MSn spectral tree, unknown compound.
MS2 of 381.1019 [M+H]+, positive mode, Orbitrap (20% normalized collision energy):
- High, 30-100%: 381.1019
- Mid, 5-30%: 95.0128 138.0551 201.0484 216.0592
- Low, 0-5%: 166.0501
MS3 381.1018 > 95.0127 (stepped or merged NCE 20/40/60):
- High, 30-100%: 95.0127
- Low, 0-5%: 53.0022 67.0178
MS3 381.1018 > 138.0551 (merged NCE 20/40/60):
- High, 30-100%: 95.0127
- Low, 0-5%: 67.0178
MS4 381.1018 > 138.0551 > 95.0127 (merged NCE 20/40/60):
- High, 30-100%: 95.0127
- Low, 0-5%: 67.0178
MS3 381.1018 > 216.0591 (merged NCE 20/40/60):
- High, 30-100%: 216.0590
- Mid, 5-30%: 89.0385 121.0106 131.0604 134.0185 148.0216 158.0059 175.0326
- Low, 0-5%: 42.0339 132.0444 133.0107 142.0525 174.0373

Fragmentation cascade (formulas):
C19H17N4O3S+ -(C14H14N4OS)-> C5H3O2+
C19H17N4O3S+ -(C12H9N3OS)-> C7H8NO2+ -(C2H5N)-> C5H3O2+
C19H17N4O3S+ -(C8H7NO3)-> C11H10N3S+
{"formula": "C19H16N4O3S", "smiles": "Cc1nc(-c2ccc(-c3noc(C(C)NC(=O)c4ccco4)n3)cc2)cs1", "name": "N-(1-{3-[4-(2-METHYL-1,3-THIAZOL-4-YL)PHENYL]-1,2,4-OXADIAZOL-5-YL}ETHYL)FURAN-2-CARBOXAMIDE"}
